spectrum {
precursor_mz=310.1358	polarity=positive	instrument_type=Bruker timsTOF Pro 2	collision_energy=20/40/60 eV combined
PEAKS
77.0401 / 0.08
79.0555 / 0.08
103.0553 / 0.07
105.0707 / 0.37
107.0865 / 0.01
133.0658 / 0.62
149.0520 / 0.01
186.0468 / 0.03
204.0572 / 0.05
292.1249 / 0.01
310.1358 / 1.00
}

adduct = [M+H]+
formula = C18H16FN3O
smiles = Cc1ccc(C(=O)Nc2c[nH]nc2-c2ccccc2F)c(C)c1
